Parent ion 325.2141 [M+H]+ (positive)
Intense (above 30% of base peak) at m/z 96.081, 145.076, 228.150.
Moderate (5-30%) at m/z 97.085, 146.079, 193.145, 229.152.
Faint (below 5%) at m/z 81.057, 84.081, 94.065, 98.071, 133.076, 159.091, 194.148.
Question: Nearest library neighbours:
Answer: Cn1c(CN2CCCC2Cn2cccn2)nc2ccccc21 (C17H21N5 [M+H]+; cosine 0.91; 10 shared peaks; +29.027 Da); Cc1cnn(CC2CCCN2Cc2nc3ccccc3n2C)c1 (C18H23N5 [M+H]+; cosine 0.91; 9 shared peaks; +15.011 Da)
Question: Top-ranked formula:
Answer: C18H24N6
Question: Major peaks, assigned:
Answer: 228.150 C14H18N3+, 193.145 C10H17N4+, 145.076 C9H9N2+, 96.081 C6H10N+, 84.081 C5H10N+
Question: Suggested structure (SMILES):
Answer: Cc1nc(C)n(CC2CCCN2Cc2nc3ccccc3n2C)n1
Question: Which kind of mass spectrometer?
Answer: Bruker timsTOF Pro 2
Question: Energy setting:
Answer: 40 eV
Question: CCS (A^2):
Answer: 175.8
